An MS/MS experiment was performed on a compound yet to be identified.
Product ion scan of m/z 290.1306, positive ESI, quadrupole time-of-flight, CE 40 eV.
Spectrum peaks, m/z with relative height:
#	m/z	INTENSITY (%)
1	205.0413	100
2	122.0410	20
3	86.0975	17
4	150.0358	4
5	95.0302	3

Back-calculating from [M+H]+, 290.1306 - 1.0073 yields a neutral mass of 289.1233 Da.
Mass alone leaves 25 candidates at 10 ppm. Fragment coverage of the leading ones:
C8H16FN9S -0.1 ppm, 100%
C15H16FN3O2 +2.3 ppm, 100%
C10H17ClFN7 +5.3 ppm, 100%
Although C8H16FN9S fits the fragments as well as C15H16FN3O2 does, the formula is C15H16FN3O2 (+2.3 ppm, RDBE 9).
Fragment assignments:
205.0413 C10H6FN2O2+, loss of piperidine (C5H11N)
86.0975 C5H12N+, loss of C10H5FN2O2
Cleaved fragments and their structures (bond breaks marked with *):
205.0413 *C(=O)c1nn(-c2ccccc2F)cc1O
86.0975 *N1CCCCC1
Name: 1-(2-fluorophenyl)-3-(piperidine-1-carbonyl)-1H-pyrazol-4-ol; Formula: C15H16FN3O2; SMILES: O=C(c1nn(-c2ccccc2F)cc1O)N1CCCCC1
